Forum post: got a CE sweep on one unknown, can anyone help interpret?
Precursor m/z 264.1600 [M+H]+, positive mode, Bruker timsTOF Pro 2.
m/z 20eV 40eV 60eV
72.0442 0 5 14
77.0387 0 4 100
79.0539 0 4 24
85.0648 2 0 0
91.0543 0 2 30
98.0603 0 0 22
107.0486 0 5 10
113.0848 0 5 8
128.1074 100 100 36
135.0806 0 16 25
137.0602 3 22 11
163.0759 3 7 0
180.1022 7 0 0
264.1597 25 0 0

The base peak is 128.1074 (C7H14NO+) when the collision energy is low and 77.0387 (C6H5+) when it is high.
Q: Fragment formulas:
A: 137.0602 C8H9O2+; 135.0806 C9H11O+; 128.1074 C7H14NO+; 107.0486 C7H7O+; 98.0603 C5H8NO+; 91.0543 C7H7+; 79.0539 C6H7+; 77.0387 C6H5+
Q: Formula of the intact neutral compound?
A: C15H21NO3
Q: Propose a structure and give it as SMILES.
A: COc1ccc2c(c1)OCCN(C(=O)C(C)(C)C)C2
